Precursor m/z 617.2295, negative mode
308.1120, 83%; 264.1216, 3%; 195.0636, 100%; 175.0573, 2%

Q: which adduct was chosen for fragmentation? [2M-H]-. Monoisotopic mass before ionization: 309.1188. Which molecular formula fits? C13H18F3NO4. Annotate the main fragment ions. 308.1120 C13H17F3NO4-, 264.1216 C12H17F3NO2-, 195.0636 C8H10F3O2-. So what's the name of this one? 4-[3-(trifluoromethyl)cyclohexanecarbonyl]morpholine-3-carboxylic acid. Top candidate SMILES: O=C(O)C1COCCN1C(=O)C1CCCC(C(F)(F)F)C1. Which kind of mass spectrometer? Bruker timsTOF Pro 2. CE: 40 eV. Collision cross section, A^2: 235.2.
